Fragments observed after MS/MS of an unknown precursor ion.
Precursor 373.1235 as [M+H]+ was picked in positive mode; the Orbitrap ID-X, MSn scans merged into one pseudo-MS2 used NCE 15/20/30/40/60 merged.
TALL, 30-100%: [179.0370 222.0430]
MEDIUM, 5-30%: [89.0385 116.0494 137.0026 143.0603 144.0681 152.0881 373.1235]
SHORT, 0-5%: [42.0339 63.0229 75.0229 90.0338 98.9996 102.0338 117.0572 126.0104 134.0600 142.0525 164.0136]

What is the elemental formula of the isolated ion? C16H20ClF2N4O2+
Assigned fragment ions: 222.0430 C10H9ClN3O+, 179.0370 C9H8ClN2+, 152.0881 C6H12F2NO+, 144.0681 C9H8N2+, 116.0494 C8H6N+
What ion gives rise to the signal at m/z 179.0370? C9H8ClN2+
Seeing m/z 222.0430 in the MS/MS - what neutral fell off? C6H11F2NO
Formula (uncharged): C16H19ClF2N4O2
Tentative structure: Cn1c(CNC(=O)N2CCC(F)(F)C(CO)C2)nc2cccc(Cl)c21
